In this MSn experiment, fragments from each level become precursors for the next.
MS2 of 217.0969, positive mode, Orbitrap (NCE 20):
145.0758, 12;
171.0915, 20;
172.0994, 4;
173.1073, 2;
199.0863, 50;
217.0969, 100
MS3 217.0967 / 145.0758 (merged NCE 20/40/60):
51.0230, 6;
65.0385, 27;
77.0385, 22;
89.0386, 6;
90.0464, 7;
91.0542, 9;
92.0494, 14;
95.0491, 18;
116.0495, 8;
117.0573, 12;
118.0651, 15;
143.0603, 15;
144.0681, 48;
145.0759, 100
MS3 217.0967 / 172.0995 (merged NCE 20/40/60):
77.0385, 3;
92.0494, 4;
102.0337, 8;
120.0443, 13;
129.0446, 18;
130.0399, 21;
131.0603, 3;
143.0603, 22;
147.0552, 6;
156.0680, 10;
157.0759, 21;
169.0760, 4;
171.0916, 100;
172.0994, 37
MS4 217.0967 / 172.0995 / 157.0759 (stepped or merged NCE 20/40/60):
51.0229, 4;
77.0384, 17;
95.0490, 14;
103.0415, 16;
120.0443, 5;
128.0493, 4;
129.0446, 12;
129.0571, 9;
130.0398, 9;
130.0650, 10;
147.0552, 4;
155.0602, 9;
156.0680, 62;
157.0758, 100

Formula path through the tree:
C12H13N2O2+, minus C3H4O2 gives C9H9N2+
C12H13N2O2+, minus CHO2 gives C11H12N2+, minus CH3 gives C10H9N2+
Adduct:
[M+H]+
Molecular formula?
C12H12N2O2
Compound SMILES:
c1ccc2nc(CC(C)C(=O)O)cnc2c1
